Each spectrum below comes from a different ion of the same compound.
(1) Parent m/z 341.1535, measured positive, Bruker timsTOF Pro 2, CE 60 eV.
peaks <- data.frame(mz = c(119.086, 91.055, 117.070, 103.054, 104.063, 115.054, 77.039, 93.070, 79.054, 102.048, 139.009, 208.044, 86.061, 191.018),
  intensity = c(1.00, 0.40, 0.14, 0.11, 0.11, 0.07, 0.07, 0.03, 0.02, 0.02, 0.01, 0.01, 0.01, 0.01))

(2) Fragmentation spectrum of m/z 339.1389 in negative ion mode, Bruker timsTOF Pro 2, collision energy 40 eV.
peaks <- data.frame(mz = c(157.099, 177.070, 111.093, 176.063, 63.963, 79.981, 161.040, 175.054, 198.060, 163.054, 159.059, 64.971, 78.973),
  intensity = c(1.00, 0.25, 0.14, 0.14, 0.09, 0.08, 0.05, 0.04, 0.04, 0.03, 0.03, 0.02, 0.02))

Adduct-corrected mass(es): 340.1462 from 341.1535 as [M+H]+, 340.1462 from 339.1389 as [M-H]-.
Neutral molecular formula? C16H24N2O4S. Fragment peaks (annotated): from the [M+H]+ precursor, 119.086 C9H11+, 117.070 C9H9+, 104.063 C8H8+, 103.054 C8H7+, 91.055 C7H7+. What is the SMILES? Cc1cccc(C)c1CS(=O)(=O)NC1CCN(CC(=O)O)CC1.
